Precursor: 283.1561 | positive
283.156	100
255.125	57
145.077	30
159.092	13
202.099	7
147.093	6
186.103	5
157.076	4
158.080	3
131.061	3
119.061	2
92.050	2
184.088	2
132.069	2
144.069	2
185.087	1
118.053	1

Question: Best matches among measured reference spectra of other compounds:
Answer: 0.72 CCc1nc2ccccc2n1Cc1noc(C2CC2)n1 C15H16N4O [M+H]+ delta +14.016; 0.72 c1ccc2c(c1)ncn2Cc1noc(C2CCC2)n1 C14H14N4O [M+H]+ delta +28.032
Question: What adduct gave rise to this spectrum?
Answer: [M+H]+
Question: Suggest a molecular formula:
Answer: C16H18N4O
Question: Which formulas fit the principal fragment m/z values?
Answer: 255.125 C14H15N4O+; 159.092 C10H11N2+; 157.076 C10H9N2+; 147.093 C9H11N2+; 145.077 C9H9N2+
Question: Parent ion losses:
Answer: C2H4 (ethylene) to 255.125
Question: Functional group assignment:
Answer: benzene ring, imidazole
Question: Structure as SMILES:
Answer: CCc1nc2ccccc2n1Cc1noc(C2CCC2)n1
Question: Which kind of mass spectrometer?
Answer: Bruker timsTOF Pro 2
Question: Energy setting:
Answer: stepped 20/40/60 eV
Question: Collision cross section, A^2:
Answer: 169.0
